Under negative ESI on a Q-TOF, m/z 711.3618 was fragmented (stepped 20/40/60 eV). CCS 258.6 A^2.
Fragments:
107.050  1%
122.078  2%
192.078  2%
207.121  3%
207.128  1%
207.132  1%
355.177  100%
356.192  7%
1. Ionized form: [2M-H]-
2. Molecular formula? C19H24N4O3
3. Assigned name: 1-(1-methyl-1H-pyrazol-4-yl)-5-{methyl[(2-methylphenyl)methyl]carbamoyl}pyrrolidine-2-carboxylic acid
4. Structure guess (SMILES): Cc1ccccc1CN(C)C(=O)C1CCC(C(=O)O)N1c1cnn(C)c1
